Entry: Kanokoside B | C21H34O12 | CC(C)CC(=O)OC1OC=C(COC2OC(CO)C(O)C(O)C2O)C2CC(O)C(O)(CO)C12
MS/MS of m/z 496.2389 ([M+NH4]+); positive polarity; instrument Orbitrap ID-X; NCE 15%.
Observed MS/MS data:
#MZ  I(rel)  Annotation
161.0597  6  C10H9O2+
179.0706  10  C10H11O3+
197.0811  100  C10H13O4+
214.1078  6
341.1241  2  C16H21O8+
394.1722  2
